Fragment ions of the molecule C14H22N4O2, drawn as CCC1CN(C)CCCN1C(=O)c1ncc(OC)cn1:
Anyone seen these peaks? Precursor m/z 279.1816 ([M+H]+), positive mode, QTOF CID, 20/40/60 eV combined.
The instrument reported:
+++ (>30%): 109.0398 [C5H5N2O+], 137.0348 [C6H5N2O2+], 194.0930 [C9H12N3O2+], 208.1085 [C10H14N3O2+], 279.1823 [C14H23N4O2+]
++ (5-30%): 82.0291 [C4H4NO+], 136.0509 [C6H6N3O+], 141.1391 [C8H17N2+], 166.0620 [C7H8N3O2+], 180.0776 [C8H10N3O2+], 261.1715 [C14H21N4O+]
+ (<5%): 111.0554 [C5H7N2O+], 123.0552, 127.0511, 139.0511 [C6H7N2O2+], 166.0980 [C8H12N3O+], 223.1561 [C11H19N4O+], 249.1722 [C13H21N4O+]
CCS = 163.5
